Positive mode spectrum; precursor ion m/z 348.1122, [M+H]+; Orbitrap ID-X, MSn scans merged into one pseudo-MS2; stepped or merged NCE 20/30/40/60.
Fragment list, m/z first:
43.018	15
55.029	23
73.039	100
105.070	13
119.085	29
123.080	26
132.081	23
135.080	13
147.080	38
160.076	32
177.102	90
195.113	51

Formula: C17H18ClN3O3
Smiles: C(=O)(NNC(=O)COc1cccc(C)c1C)Nc1cccc(Cl)c1
